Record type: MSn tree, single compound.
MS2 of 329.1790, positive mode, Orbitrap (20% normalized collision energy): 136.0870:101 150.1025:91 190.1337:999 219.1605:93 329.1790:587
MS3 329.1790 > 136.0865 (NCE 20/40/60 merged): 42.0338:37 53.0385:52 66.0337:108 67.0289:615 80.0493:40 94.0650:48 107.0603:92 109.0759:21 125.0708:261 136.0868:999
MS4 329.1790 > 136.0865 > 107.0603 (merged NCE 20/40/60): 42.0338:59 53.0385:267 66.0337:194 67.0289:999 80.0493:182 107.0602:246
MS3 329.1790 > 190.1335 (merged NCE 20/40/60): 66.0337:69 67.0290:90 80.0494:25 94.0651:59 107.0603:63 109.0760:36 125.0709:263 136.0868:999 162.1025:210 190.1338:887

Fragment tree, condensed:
C18H25N4S+ -(C11H15NS)-> C7H10N3+ -(CH3N)-> C6H7N2+
C18H25N4S+ -(C7H9NS)-> C11H16N3+
1. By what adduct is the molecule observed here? [M+H]+
2. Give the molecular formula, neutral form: C18H24N4S
3. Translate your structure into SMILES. Cc1cc(C)nc(N2CCC(N3CCc4sccc4C3)CC2)n1
